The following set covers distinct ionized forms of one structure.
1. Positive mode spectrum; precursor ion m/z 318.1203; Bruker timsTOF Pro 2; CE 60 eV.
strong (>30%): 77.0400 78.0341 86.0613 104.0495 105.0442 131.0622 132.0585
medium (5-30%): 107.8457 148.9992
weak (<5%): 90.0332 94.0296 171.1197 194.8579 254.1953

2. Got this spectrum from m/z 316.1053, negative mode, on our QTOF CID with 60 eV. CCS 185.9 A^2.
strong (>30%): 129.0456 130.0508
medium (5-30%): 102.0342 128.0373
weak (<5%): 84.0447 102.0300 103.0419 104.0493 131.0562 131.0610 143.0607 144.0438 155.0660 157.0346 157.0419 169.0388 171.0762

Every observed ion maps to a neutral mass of 317.1130 from 318.1203 as [M+H]+; 317.1126 from 316.1053 as [M-H]-.
formula	C14H15N5O4
fragments	from the [M+H]+ precursor, 104.0495 C7H6N+; 94.0296 C5H4NO+; 86.0613 C4H8NO+; 78.0341 C5H4N+; 77.0400 C6H5+
smiles	O=C(O)C1COCCN1C(=O)Cc1ccc(-n2cnnn2)cc1
